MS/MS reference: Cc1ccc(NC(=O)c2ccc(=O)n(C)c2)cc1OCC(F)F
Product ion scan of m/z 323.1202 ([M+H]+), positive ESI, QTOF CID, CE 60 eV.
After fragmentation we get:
68.0494:4[C4H6N+] 77.0389:4[C6H5+] 79.0178:3[C5H3O+] 80.0496:22[C5H6N+] 94.0651:11[C6H8N+] 95.0130:46 108.0446:39[C6H6NO+] 109.0523:50[C6H7NO+] 122.0605:13[C7H8NO+] 136.0399:100 170.0598:3 171.0679:3
Collision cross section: 170.6
